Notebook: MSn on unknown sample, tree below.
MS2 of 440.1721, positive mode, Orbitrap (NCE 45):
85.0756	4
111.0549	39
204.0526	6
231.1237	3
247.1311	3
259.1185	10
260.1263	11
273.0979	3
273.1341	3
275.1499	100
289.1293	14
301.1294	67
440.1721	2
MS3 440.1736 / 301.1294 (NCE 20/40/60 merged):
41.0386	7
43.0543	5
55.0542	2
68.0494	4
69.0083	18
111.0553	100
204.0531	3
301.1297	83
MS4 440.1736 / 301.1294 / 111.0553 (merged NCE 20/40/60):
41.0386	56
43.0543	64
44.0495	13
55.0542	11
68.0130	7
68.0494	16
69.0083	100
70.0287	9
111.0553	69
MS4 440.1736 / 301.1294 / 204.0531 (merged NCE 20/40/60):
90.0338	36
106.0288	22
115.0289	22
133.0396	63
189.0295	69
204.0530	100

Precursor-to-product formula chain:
C22H23FN5O4+, minus C7H6FNO gives C15H17N4O3+
What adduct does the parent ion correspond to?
[M+H]+
Which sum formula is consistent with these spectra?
C22H22FN5O4
Any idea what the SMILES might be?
CCCc1nc2c3cc(OC)c(OC)cc3n(CC(=O)Nc3ccc(F)cc3)c(=O)n2n1
